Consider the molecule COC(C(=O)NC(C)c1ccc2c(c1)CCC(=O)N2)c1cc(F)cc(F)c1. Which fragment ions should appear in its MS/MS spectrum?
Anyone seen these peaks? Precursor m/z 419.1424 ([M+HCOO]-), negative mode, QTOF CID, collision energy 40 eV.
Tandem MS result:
  172.077, 100 = C11H10NO-
  142.024, 85 = C7H4F2O-
  113.022, 32 = C6H3F2-
CCS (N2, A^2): 209.9
